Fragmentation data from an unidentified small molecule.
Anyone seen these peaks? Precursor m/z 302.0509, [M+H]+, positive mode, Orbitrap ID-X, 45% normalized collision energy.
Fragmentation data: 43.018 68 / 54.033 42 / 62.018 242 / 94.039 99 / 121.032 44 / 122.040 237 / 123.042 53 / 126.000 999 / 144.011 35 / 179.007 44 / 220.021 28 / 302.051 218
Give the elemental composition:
C13H8FN5OS
Predicted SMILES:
Cc1cc(-c2nn3c(-c4cccc(F)c4)nnc3s2)no1
